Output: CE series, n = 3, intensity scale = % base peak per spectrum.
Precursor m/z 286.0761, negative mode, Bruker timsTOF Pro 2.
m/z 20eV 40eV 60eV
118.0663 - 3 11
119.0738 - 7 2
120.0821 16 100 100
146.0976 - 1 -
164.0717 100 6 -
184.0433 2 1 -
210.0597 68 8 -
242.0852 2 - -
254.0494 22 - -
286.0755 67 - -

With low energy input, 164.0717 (C9H10NO2-) is the prominent product ion; with high energy input, 120.0821 (C8H10N-) is.
{"adduct": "[M-H]-", "fragments": "254.0494 C11H12NO4S-, 210.0597 C10H12NO2S-, 164.0717 C9H10NO2-, 120.0821 C8H10N-, 118.0663 C8H8N-", "formula": "C12H17NO5S", "smiles": "COCCS(=O)(=O)Nc1cc(C)c(C)cc1C(=O)O"}
